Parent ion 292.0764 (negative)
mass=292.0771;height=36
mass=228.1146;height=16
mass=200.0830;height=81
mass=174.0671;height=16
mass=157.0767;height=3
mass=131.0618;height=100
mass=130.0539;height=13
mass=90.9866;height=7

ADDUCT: [M-H]-
FORMULA: C13H15N3O3S
GROUPS: amide, sulfone, benzene ring, pyrazole
SMILES: Cc1ccc2[nH]nc(C(=O)N3CCS(=O)(=O)CC3)c2c1
INSTRUMENT: Bruker timsTOF Pro 2
COLLISION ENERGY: 20/40/60 eV combined
CCS: 167.1
